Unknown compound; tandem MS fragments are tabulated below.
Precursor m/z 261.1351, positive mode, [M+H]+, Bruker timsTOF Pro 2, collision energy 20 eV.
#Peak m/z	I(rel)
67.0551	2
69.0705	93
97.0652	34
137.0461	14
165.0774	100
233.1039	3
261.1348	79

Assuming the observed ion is [M+H]+, M is 261.1351 - 1.0073 = 260.1278 Da.
Mass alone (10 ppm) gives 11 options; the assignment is C13H16N4O2, error +1.9 ppm, RDBE 8.
Fragment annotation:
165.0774 C7H9N4O+, loss of C6H8O
137.0461 C5H5N4O+, loss of C8H12O
69.0705 C5H9+, loss of C8H8N4O2
We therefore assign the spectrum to n1c(-c2cnc(OCC)cn2)noc1C1CCCC1, a compound of formula C13H16N4O2.
